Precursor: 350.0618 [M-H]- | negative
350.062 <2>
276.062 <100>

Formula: C17H18ClNO3S
Rdbe: 9
Smiles: O=C(O)c1cccc(CN2CC(CO)C(c3ccsc3)C2)c1Cl
Instrument: Bruker timsTOF Pro 2
Collision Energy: 20 eV
Ccs: 180.6
